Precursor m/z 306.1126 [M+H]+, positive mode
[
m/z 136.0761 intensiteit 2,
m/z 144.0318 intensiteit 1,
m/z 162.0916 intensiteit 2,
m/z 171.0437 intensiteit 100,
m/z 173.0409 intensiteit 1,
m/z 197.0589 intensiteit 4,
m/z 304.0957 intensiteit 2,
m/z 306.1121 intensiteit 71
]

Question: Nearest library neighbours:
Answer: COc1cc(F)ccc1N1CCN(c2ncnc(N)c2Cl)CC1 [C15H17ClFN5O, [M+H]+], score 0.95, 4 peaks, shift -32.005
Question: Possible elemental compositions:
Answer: C7H15F4N7S (+2.4 ppm), C14H16ClN5O (+3.2 ppm), C12H12FN7O2 (+5.5 ppm); 46 CHNOPSFCl formulas within 10 ppm
Question: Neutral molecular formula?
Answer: C14H16ClN5O
Question: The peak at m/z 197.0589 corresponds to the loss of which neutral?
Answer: C6H7NO
Question: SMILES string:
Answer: Nc1ncnc(N2CCN(c3ccc(O)cc3)CC2)c1Cl
Question: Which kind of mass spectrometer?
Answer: Bruker timsTOF Pro 2
Question: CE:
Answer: 20 eV
Question: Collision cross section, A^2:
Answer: 167.7
